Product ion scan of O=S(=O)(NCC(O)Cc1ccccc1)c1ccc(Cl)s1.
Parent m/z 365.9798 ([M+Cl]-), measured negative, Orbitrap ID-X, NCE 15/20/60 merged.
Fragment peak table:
330.003 (100), 237.940 (4), 195.929 (4), 180.919 (3), 159.953 (10), 149.046 (2), 144.951 (2), 116.957 (19), 94.983 (7), 80.980 (26), 64.970 (5)
